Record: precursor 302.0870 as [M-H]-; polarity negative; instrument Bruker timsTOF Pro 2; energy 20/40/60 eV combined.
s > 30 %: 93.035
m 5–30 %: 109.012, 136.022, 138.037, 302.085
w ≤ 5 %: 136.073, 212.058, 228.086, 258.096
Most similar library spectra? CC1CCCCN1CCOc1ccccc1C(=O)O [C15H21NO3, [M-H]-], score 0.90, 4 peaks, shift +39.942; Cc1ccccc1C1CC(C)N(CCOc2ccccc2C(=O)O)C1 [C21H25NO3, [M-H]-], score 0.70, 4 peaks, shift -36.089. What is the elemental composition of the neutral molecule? C16H17NO3S. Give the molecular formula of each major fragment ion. 138.037 C7H8NS-, 136.022 C7H6NS-, 109.012 C6H5S-, 93.035 C6H5O-. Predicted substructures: carboxylic acid, tertiary amine, benzene ring, thiophene. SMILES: O=C(O)c1ccccc1OCCN1CCc2sccc2C1. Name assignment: 2-(2-{4H,5H,6H,7H-thieno[3,2-c]pyridin-5-yl}ethoxy)benzoic acid.
